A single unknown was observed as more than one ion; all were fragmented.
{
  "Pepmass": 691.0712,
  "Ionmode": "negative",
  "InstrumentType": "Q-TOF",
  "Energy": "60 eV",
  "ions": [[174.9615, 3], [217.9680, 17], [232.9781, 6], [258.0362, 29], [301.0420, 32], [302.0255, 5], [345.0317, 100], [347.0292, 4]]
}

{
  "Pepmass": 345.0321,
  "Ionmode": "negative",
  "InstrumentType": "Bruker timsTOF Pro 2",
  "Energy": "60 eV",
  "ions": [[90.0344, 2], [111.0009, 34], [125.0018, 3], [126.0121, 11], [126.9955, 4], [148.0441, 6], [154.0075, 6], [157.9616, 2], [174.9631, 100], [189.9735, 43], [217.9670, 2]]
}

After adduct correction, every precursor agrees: 346.0392 from 691.0712 as [2M-H]-; 346.0394 from 345.0321 as [M-H]-.
FORMULA	C13H15ClN2O5S
FRAGMENTS	from the [M-H]- precursor, 189.9735 C6H5ClNO2S-, 174.9631 C6H4ClO2S-, 154.0075 C7H5ClNO-, 126.0121 C6H5ClN-, 111.0009 C6H4Cl-
SMILES	NC(=O)c1cc(Cl)cc(S(=O)(=O)N2CCC(C(=O)O)CC2)c1
